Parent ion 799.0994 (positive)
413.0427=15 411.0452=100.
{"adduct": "[2M+Na]+", "formula": "C18H16N2O4S2", "instrument": "Bruker timsTOF Pro 2", "collision_energy": "stepped 20/40/60 eV", "ccs": "250.6"}
